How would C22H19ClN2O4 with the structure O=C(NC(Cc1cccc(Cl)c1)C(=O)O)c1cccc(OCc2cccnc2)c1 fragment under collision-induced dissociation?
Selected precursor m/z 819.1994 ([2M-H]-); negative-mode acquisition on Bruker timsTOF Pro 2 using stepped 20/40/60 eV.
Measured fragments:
**tall** 409.0964 [C22H18ClN2O4-]
**medium** 365.1068 [C21H18ClN2O2-]
**short** 125.0165 [C7H6Cl-] 181.0066 [C9H6ClO2-] 227.0826 [C13H11N2O2-] 272.0481 [C15H11ClNO2-] 273.0562 286.0640 [C16H13ClNO2-]
CCS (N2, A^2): 271.5
